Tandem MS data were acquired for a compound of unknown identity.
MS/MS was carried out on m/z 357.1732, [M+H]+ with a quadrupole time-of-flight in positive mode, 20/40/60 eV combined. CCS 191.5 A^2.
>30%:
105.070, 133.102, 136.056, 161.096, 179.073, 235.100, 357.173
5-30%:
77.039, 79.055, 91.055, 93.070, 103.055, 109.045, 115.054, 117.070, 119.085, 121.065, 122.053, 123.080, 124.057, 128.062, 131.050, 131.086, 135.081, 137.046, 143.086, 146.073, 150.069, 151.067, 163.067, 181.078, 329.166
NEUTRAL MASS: 356.1649
PRECURSOR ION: C19H22FN4O2+
FRAGMENTS: 179.073 C8H8FN4+; 161.096 C11H13O+; 105.070 C8H9+
DIAGNOSTIC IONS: 109.045 = fluorobenzyl, 77.039 = phenyl
FORMULA: C19H21FN4O2
RDBE: 11
GROUPS: alcohol, benzene ring, aryl fluoride
SMILES: Cc1cc(-c2nnn(CC(O)COc3c(C)cccc3C)n2)ccc1F
